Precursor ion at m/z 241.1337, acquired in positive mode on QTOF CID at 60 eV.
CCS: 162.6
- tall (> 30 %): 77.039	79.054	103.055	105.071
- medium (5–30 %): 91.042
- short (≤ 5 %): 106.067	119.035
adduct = [M+H]+
formula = C15H16N2O
smiles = Cc1ccccc1CNc1ccc(C(N)=O)cc1
name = 4-{[(2-methylphenyl)methyl]amino}benzamide
